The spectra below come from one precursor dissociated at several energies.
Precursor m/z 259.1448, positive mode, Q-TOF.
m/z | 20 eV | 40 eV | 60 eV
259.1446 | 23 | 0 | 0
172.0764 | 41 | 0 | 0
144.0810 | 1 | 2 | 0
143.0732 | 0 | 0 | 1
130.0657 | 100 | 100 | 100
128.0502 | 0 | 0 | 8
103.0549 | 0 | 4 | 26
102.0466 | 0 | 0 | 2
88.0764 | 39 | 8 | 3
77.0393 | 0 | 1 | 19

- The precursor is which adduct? [M+H]+
- Neutral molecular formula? C15H18N2O2
- Predicted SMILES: O=C(CCc1c[nH]c2ccccc12)N1CCOCC1
